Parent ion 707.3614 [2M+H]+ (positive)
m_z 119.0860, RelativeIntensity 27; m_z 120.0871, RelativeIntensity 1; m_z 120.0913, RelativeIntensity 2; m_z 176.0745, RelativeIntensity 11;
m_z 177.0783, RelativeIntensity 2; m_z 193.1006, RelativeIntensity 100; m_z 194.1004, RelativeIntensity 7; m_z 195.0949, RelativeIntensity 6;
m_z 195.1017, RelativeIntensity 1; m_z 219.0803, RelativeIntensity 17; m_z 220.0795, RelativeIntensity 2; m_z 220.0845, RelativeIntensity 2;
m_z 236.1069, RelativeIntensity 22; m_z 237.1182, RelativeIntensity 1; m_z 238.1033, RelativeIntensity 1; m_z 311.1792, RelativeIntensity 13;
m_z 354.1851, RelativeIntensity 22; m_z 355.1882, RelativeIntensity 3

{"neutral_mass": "353.1773", "formula": "C17H27N3O3S", "precursor_ion": "C34H55N6O6S2+", "fragments": "193.1006 C7H17N2O2S+; 176.0745 C7H14NO2S+; 119.0860 C9H11+", "smiles": "O=C(NC1CCN(S(=O)(=O)CC)CC1)NC(C)c1ccccc1C", "instrument": "Bruker timsTOF Pro 2", "collision_energy": "40 eV", "ccs": "263.7"}
